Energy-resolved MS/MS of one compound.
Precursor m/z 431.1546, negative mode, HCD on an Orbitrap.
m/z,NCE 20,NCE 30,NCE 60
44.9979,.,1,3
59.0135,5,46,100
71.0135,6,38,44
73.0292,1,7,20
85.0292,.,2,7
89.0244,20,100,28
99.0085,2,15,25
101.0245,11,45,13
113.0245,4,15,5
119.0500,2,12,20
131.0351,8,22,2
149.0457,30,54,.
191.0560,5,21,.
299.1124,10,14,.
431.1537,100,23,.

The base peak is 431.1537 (C19H27O11-) when the collision energy is low and 59.0135 (C2H3O2-) when it is high.
Precursor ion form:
[M-H]-
Deduce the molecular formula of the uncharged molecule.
C19H28O11
Any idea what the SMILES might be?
OCC1(O)COC(OCC2OC(OCCc3ccc(O)cc3)C(O)C(O)C2O)C1O
What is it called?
Osmanthuside H
